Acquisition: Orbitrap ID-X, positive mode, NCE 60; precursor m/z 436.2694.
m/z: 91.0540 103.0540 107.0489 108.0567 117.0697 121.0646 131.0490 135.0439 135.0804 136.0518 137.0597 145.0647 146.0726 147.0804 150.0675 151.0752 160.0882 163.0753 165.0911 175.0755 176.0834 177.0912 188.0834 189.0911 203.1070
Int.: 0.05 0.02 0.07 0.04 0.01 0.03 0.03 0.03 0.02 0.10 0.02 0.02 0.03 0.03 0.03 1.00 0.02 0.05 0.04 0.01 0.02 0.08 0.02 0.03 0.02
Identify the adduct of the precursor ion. [M+NH4]+
Deduce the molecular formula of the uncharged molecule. C24H34O6
What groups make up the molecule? methoxy, benzene ring
Enter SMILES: COCC(Cc1ccc(OC)c(OC)c1)C(COC)Cc1ccc(OC)c(OC)c1
What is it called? Phyllanthin
Known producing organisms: Phyllanthus niruri, Phyllanthus amarus, among others
